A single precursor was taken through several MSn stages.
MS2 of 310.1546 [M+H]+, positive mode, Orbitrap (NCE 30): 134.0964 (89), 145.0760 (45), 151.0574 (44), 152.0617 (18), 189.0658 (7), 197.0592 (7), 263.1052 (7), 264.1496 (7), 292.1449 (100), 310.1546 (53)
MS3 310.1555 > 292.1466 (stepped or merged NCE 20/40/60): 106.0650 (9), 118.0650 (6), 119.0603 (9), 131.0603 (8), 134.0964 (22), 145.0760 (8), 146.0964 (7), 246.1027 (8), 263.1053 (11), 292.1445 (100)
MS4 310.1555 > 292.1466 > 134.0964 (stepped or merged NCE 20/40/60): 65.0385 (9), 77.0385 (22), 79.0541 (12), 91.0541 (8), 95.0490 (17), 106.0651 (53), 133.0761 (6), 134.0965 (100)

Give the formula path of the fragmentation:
C18H20N3O2+ -(H2O)-> C18H18N3O+ -(C9H6N2O)-> C9H12N+
{"formula": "C18H19N3O2", "smiles": "c1(CO)nc2ccccc2n1CC(=O)N(CC)c1ccccc1"}
